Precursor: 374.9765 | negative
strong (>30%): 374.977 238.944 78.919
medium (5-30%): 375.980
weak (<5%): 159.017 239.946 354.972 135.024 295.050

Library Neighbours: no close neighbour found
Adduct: [M-H]-
Formula: C14H9BrF4N2O
Fragments: 238.944 C6H3BrF3N2-; 159.017 C6H2F3N2-; 78.919 Br-
Groups: amide; benzene ring; pyridine; trifluoromethyl; aryl fluoride; aryl bromide
Smiles: O=C(Cc1ccccc1F)Nc1ncc(C(F)(F)F)cc1Br
Instrument: Bruker timsTOF Pro 2
Collision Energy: 20 eV
Ccs: 168.4
